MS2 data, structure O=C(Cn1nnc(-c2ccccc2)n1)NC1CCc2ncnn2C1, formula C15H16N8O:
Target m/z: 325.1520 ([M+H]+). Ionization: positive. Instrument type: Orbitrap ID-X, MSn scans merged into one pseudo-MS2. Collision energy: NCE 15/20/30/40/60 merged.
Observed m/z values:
42.0339 (41)[C2H4N+] 68.0494 (95)[C4H6N+] 83.0478 (71)[C3H5N3+] 95.0603 (75)[C5H7N2+] 96.0444 (70)[C5H6NO+]
96.0556 (72)[C4H6N3+] 104.0494 (139) 120.0556 (54)[C6H6N3+] 122.0712 (999)[C6H8N3+] 149.0822 (104)[C7H9N4+]
163.0979 (132)[C8H11N4+] 165.0771 (193)[C7H9N4O+] 176.0932 (45)[C8H10N5+] 194.1037 (62) 297.1461 (626)
325.1524 (103)[C15H17N8O+]
